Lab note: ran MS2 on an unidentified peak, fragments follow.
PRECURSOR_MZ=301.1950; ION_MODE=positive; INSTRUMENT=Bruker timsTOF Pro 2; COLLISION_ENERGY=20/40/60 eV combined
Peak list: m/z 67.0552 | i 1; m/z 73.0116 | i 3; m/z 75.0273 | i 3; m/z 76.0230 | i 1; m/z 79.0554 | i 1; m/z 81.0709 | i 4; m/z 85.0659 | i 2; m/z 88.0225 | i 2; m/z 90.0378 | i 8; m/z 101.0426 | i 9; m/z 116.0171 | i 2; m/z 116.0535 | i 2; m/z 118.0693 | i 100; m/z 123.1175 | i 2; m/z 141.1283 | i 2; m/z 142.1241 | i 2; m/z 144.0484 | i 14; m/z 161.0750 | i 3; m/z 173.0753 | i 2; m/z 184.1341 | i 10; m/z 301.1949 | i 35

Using [M+H]+, the arithmetic 301.1950 - 1.0073 gives 300.1877 Da for M.
Of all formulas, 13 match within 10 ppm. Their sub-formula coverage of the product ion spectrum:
C15H28N2O2S +1.9 ppm, 90%
C8H25FN8OS +7.1 ppm, 78%
C15H25FN2O3 +9.3 ppm, 9%
Flag: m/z 123.1175 has no C8H25FN8OS-derived formula; C15H28N2O2S gives C9H15+.
Assigned: C15H28N2O2S; ppm error +1.9; rings + double bonds 3.
Major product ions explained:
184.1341 C10H18NO2+, loss of C5H11NS
144.0484 C6H10NOS+, loss of C9H19NO
118.0693 C5H12NS+, loss of C10H17NO2
101.0426 C5H9S+, loss of C10H20N2O2
90.0378 C3H8NS+, loss of C12H21NO2
Portions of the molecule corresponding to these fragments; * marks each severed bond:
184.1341 *C(=O)NCC1CCCOC1C(C)C
144.0484 *C(=O)N1CCCSCC1
118.0693 *N1CCCSCC1
101.0426 *CCCSCC*
Thus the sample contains N-{[2-(propan-2-yl)oxan-3-yl]methyl}-1,4-thiazepane-4-carboxamide (C15H28N2O2S), drawn as C1(CNC(=O)N2CCCSCC2)CCCOC1C(C)C.
